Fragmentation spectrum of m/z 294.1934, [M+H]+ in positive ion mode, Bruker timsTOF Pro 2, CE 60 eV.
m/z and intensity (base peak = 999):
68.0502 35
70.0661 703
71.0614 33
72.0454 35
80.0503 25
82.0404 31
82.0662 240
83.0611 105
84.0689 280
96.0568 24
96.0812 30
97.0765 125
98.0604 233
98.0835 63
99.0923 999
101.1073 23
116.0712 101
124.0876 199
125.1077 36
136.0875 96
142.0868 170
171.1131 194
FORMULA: C14H23N5O2
RDBE: 6
GROUPS: amide, alcohol, tertiary amine, piperazine
SMILES: CC(O)C(=O)N1CCN(Cc2nnc3n2CCCC3)CC1
